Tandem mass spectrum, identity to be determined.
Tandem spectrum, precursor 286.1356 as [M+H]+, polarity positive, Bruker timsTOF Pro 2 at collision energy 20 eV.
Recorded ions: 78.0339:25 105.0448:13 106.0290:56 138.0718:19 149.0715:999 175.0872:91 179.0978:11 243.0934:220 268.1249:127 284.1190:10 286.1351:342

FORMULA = C16H16FN3O
GROUPS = amide; aniline nitrogen; benzene ring; pyridine; piperazine; aryl fluoride
SMILES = O=C(c1ccccn1)N1CCN(c2ccc(F)cc2)CC1
